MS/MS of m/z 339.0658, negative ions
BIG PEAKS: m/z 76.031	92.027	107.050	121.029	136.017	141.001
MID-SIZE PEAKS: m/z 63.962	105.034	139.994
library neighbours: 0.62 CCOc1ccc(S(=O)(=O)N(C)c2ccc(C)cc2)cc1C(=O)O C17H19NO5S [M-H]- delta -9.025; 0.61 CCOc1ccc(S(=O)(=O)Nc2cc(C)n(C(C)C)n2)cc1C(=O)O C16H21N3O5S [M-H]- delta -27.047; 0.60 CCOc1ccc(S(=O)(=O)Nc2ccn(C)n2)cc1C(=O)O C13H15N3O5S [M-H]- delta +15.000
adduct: [M-H]-
candidate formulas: C14H16N2O6S (+0.5 ppm), C14H22ClFO2S2 (-0.9 ppm), C13H6F2N10 (-4.2 ppm), C18H16N2OS2 (+7.9 ppm); 115 CHNOPSFCl formulas within 10 ppm
formula: C14H16N2O6S
fragments: 141.001 C6H5O2S-; 136.017 C7H4O3-; 92.027 C6H4O-
smiles: CCc1noc(C)c1NS(=O)(=O)c1ccc(OC)c(C(=O)O)c1
name: 5-[(3-ethyl-5-methyl-1,2-oxazol-4-yl)sulfamoyl]-2-methoxybenzoic acid
instrument: Bruker timsTOF Pro 2
collision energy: 60 eV
ccs: 189.0
